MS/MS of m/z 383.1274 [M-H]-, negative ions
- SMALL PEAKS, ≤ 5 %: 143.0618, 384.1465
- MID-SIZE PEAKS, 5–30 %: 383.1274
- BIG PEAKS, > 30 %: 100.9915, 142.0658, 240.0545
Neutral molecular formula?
C20H21ClN4O2
Structure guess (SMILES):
O=C(Cc1ccc2cccnc2c1)NC1CC(Cn2cc(Cl)cn2)CC1O
MS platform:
Bruker timsTOF Pro 2
Collision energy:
20 eV
CCS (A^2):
201.3
